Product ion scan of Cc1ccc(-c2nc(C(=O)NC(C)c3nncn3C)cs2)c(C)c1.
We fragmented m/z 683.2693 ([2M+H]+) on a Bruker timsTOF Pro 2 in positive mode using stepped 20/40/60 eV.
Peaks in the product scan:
Large	342.1390
Medium	110.0712, 216.0486, 259.0909
Small	233.0731
